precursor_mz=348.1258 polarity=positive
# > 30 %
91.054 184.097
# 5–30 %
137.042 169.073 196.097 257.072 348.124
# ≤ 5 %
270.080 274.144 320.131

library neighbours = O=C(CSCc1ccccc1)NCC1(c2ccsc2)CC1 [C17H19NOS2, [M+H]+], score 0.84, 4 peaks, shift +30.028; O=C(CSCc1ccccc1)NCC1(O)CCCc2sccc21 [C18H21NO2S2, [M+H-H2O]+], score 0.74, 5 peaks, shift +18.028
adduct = [M+H]+
neutral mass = 347.1191
formula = C18H21NO4S
smiles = COc1cc(NC(=O)CSCc2ccccc2)cc(OC)c1OC
instrument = Orbitrap ID-X
collision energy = 20% (normalized)
